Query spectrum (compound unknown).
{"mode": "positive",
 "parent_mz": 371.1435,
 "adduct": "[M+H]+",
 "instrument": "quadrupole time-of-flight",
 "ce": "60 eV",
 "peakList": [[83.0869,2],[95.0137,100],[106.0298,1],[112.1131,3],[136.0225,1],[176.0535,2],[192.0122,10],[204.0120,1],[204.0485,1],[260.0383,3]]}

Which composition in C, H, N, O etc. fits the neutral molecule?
C20H22N2O3S
Output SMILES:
CC1=CC(C)CN(C(=O)c2c(NC(=O)c3ccco3)sc3c2CCC3)C1
